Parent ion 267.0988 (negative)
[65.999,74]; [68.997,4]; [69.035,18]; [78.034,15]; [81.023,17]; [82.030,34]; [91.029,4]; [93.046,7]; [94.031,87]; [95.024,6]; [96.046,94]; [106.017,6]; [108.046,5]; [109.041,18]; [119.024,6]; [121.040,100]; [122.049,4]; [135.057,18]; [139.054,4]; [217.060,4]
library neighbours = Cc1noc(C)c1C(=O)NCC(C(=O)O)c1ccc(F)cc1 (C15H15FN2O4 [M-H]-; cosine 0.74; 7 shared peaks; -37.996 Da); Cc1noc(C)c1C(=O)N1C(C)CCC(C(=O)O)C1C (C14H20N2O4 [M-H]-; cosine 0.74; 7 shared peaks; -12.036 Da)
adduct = [M-H]-
candidate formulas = C12H16N2O5 (+0.6 ppm), C15H15F3O (-5.3 ppm), C13H17FN2OS (+5.6 ppm); 23 CHNOPSFCl formulas within 10 ppm
formula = C12H16N2O5
fragments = 121.040 C6H5N2O-; 96.046 C5H6NO-; 94.031 C5H4NO-; 82.030 C4H4NO-; 65.999 C3NO-
smiles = Cc1noc(C)c1C(=O)N1CCOCC1CC(=O)O
name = 2-[4-(3,5-dimethyl-1,2-oxazole-4-carbonyl)morpholin-3-yl]acetic acid
instrument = Bruker timsTOF Pro 2
collision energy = 60 eV
ccs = 160.5
